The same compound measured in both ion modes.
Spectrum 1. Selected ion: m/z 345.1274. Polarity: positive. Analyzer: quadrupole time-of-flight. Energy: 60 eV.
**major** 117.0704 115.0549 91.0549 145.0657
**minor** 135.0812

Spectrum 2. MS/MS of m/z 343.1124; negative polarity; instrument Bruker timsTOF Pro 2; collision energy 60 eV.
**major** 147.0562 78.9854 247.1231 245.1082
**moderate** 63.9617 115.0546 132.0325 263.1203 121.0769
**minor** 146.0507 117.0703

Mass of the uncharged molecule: 344.1201 from 345.1274 as [M+H]+; 344.1197 from 343.1124 as [M-H]-.
{"formula": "C18H20N2O3S", "fragments": "from the [M-H]- precursor, 247.1231 C17H15N2-, 245.1082 C17H13N2-, 147.0562 C8H7N2O-, 78.9854 CH3O2S-, 63.9617 O2S-", "smiles": "Cc1ccc(NS(C)(=O)=O)c(NC(=O)c2cccc3c2CCC3)c1"}
